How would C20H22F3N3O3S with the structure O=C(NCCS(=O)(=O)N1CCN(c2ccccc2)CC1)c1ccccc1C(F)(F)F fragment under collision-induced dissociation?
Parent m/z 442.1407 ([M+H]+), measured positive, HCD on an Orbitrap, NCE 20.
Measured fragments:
No.	Ion m/z	intensity	label
1	161.1072	3	C10H13N2+
2	162.1152	9	C10H14N2+
3	163.1230	100	C10H15N2+
4	173.0213	5	C8H4F3O+
5	189.1393	2
6	216.0633	11	C10H9F3NO+
7	280.0255	62	C10H9F3NO3S+
8	378.1790	4
9	442.1408	33	C20H23F3N3O3S+
